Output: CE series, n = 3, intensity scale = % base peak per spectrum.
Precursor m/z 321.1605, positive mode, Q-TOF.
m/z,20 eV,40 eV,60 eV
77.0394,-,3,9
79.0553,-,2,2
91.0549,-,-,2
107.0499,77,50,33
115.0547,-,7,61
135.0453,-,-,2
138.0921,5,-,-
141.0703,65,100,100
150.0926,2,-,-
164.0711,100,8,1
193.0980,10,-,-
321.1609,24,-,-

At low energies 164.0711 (C9H10NO2+) dominates the spectrum; 141.0703 (C11H9+) does so at high energies.
{"adduct": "[M+H]+", "fragments": "164.0711 C9H10NO2+, 141.0703 C11H9+, 107.0499 C7H7O+", "formula": "C20H20N2O2", "name": "3-[(3-hydroxyphenyl)methyl]-3-methyl-1-[(naphthalen-1-yl)methyl]urea", "smiles": "CN(Cc1cccc(O)c1)C(=O)NCc1cccc2ccccc12"}
